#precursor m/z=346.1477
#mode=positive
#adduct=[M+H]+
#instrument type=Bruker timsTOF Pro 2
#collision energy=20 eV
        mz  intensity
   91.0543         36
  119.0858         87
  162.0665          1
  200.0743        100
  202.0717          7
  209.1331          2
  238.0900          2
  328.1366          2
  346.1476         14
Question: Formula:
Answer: C19H23NO3S
Question: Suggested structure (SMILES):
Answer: CCC(C(=O)NCCS(=O)(=O)Cc1ccccc1)c1ccccc1
